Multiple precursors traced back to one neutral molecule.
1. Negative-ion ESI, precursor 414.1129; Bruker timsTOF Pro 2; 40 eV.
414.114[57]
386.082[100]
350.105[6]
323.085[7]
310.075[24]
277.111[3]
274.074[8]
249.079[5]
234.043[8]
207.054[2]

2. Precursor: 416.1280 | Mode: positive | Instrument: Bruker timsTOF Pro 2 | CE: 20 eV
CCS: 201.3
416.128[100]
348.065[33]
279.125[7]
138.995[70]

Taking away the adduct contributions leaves 415.1202 from 414.1129 as [M-H]-, 415.1207 from 416.1280 as [M+H]+.
Suggest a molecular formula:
C23H18ClN5O
Note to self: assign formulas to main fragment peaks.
from the [M+H]+ precursor, 348.065 C18H11ClN5O+, 279.125 C16H15N4O+, 138.995 C7H4ClO+
Best-matching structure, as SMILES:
c1cccc2nc3c(C#N)c(NC(=O)c4ccccc4Cl)n(CC4CCC4)c3nc12
